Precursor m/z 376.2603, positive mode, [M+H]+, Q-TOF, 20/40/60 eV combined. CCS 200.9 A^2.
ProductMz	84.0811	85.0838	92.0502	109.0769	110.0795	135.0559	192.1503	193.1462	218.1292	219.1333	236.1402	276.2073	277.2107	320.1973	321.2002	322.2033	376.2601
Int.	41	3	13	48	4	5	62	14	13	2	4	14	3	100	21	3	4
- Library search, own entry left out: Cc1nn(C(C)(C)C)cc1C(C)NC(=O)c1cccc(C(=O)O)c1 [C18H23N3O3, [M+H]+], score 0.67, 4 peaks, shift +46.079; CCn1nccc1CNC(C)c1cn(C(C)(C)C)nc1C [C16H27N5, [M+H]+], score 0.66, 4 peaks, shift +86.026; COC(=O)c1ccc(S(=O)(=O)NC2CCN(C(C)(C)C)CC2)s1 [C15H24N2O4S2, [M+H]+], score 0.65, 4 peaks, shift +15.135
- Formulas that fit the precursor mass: C21H33N3O3 (+2.2 ppm), C14H30FN9O2 (+6.3 ppm), C21H36ClF2N (+6.9 ppm), C26H33NO (-8.5 ppm); 21 CHNOPSFCl formulas within 10 ppm
- Molecular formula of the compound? C21H33N3O3
- Annotate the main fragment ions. 320.1973 C17H26N3O3+, 276.2073 C16H26N3O+, 218.1292 C12H16N3O+, 192.1503 C11H18N3+, 135.0559 C7H7N2O+, 109.0769 C6H9N2+, 92.0502 C6H6N+, 84.0811 C5H10N+
- Molecule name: tert-butyl 4-{3-methyl-N-[(pyridin-2-yl)methyl]butanamido}piperidine-1-carboxylate
- Proposed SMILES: CC(C)CC(=O)N(Cc1ccccn1)C1CCN(C(=O)OC(C)(C)C)CC1
